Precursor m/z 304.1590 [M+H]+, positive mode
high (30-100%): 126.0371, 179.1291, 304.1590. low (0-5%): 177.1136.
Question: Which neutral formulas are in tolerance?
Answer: C15H21N5S (-0.1 ppm), C14H23ClFN3O (+1.2 ppm), C13H23FN3O2P (+1.8 ppm), C11H24ClF2N3O2 (-2.6 ppm), C12H19F2N5O2 (+3.4 ppm); 11 CHNOPSFCl formulas within 5 ppm
Question: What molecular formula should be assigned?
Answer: C15H21N5S
Question: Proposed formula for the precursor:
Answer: C15H22N5S+
Question: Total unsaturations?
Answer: 8
Question: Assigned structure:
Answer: Cc1cncnc1N1CCN(Cc2sc(C)nc2C)CC1
Question: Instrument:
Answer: Orbitrap ID-X
Question: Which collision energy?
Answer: 20% (normalized)
